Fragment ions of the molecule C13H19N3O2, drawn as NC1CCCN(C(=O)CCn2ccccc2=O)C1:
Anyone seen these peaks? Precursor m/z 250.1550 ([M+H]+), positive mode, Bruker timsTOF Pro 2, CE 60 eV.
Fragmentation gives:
strong (>30%): 96.045 84.081
medium (5-30%): 78.034
weak (<5%): 138.092 82.065
